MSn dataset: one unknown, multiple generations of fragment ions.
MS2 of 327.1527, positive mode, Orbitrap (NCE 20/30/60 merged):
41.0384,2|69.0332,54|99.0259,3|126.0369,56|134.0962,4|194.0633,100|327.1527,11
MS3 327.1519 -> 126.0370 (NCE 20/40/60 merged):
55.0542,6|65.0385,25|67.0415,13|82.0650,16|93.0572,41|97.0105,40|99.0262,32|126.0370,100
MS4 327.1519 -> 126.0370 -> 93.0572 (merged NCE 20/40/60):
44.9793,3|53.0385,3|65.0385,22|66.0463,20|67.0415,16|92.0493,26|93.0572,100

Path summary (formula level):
C19H23N2OS+ -(C13H15NO)-> C6H8NS+ -(HS)-> C6H7N+
ADDUCT	[M+H]+
FORMULA	C19H22N2OS
SMILES	O=C(NCC(c1ccsc1)N1CCc2ccccc2C1)C1CC1
